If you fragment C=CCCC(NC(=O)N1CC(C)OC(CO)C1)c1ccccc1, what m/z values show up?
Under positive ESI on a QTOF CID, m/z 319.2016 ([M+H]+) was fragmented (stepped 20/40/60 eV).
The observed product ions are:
data <- data.frame(mz = c(70.0658, 84.0817, 91.0546, 114.0918, 117.0704, 132.1025, 145.1015, 158.0819, 175.1081, 319.2024),
  intensity = c(0.04, 0.03, 0.88, 0.07, 0.03, 1.00, 0.17, 0.12, 0.08, 0.13),
  label = c("C4H8N+", "C5H10N+", "C7H7+", "C6H12NO+", "C9H9+", "C6H14NO2+", "C11H13+", "C7H12NO3+", "C7H15N2O3+", "C18H27N2O3+"))
